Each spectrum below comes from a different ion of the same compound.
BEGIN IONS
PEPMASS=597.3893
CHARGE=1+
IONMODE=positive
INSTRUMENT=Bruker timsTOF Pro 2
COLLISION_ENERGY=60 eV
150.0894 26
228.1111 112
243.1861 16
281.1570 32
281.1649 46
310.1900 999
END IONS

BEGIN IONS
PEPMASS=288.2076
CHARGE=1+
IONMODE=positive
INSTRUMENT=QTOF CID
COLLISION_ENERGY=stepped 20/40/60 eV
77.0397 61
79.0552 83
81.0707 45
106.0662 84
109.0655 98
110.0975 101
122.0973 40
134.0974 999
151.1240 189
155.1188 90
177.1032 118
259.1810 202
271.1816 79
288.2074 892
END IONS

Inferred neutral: 287.2000 from 597.3893 as [2M+Na]+, 287.2003 from 288.2076 as [M+H]+
{"formula": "C17H25N3O", "fragments": "from the [2M+Na]+ precursor, 310.1900 C17H25N3NaO+, 228.1111 C11H15N3NaO+", "smiles": "Cc1cnc(CCNC(=O)C2NCC23CCCC3)c(C)c1"}
